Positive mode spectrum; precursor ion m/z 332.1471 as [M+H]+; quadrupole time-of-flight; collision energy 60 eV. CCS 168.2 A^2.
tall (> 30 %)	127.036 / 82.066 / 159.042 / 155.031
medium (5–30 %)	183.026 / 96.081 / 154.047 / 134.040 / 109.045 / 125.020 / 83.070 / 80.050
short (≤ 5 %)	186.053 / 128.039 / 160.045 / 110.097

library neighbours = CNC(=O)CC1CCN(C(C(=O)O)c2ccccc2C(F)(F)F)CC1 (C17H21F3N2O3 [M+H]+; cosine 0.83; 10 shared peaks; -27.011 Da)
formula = C16H20F3NO3
precursor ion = C16H21F3NO3+
groups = carboxylic acid; alcohol; tertiary amine; benzene ring; piperidine; trifluoromethyl
smiles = CCC1(O)CCN(C(C(=O)O)c2ccccc2C(F)(F)F)CC1
